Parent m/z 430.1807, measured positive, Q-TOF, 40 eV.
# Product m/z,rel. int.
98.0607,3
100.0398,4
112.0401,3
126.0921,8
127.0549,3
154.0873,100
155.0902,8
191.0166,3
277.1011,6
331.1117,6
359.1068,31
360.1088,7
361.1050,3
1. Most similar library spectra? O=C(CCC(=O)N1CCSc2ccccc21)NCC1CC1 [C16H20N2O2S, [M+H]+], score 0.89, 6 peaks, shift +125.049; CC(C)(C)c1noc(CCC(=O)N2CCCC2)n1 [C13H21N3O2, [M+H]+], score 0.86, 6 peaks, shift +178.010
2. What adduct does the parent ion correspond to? [M+H]+
3. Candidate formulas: C22H27N3O4S (+2.8 ppm), C22H27F4NOS (-3.6 ppm), C15H28FN3O10 (-5.7 ppm), C15H24FN9O3S (+6.4 ppm); 152 CHNOPSFCl formulas within 10 ppm
4. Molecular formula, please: C22H27N3O4S
5. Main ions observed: 359.1068 C18H19N2O4S+; 331.1117 C17H19N2O3S+; 154.0873 C8H12NO2+; 126.0921 C7H12NO+; 100.0398 C4H6NO2+
6. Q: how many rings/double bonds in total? 11
7. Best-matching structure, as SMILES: O=C(CCC(=O)N1CCN(S(=O)(=O)c2ccc3ccccc3c2)CC1)N1CCCC1
